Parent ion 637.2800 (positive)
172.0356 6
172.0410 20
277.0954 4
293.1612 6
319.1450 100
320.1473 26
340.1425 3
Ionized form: [2M+H]+
Monoisotopic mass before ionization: 318.1368
Which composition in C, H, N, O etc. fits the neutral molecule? C20H18N2O2
Fragment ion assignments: 319.1450 C20H19N2O2+; 277.0954 C17H13N2O2+; 172.0410 C10H6NO2+
What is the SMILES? CC1CCc2ccccc2N1C(=O)c1coc(-c2ccccc2)n1
Instrument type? Bruker timsTOF Pro 2
Collision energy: 20/40/60 eV combined
Collision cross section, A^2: 239.4
